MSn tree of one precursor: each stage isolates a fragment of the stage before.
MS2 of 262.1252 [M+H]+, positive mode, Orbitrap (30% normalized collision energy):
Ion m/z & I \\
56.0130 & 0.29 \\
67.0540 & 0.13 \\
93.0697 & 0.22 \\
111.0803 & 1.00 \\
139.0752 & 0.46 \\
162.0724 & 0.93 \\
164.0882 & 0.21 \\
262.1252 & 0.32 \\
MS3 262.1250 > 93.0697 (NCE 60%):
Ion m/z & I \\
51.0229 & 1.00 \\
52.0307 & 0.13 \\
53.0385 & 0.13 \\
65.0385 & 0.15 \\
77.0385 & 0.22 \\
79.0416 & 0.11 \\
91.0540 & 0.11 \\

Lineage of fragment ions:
C12H18F2NO3+ -(C5H9F2NO3)-> C7H9+
Elemental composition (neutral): C12H17F2NO3. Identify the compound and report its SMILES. CC1(C)OCC2CC21C(=O)N1CC(OC(F)F)C1.
